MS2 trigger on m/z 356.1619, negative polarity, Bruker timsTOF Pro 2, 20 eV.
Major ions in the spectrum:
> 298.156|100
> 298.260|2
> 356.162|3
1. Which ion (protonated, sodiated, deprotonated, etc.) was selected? [M-H]-
2. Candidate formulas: C19H23N3O4 (+0.9 ppm), C20H19N7 (-2.8 ppm), C14H32ClN3OS2 (+4.6 ppm), C9H21F6N7O (-5.6 ppm), C12H28FN5O2S2 (+6.5 ppm); 55 CHNOPSFCl formulas within 10 ppm
3. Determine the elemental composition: C19H23N3O4
4. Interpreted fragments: 298.156 C17H20N3O2-
5. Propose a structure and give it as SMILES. Cc1cc(C(=O)N2CCCC(n3cccn3)C2)cc(C)c1OCC(=O)O
